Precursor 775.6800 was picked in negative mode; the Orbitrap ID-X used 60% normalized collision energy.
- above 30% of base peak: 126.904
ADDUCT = [M-H]-
NEUTRAL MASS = 776.6867
FORMULA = C15H11I4NO4
DIAGNOSTIC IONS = 126.904 = iodide
CLASS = Amino acids, peptides, and analogues
NAME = D-Thyroxine
SMILES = NC(Cc1cc(I)c(Oc2cc(I)c(O)c(I)c2)c(I)c1)C(=O)O
